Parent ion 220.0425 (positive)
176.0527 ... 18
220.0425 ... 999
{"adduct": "[M+H]+", "candidate_formulas": "C11H9NO2S (-0.8 ppm), C9H3F2N5 (-2.0 ppm), C6H10ClN5S (+3.1 ppm), C8H7F2NO4 (+4.2 ppm), C5H12Cl2FN3O (+4.9 ppm); 6 CHNOPSFCl formulas within 5 ppm", "formula": "C11H9NO2S", "groups": "carboxylic acid, benzene ring, thiazole", "smiles": "Cc1nc(-c2ccccc2)sc1C(=O)O", "instrument": "Orbitrap ID-X", "collision_energy": "NCE 20%"}
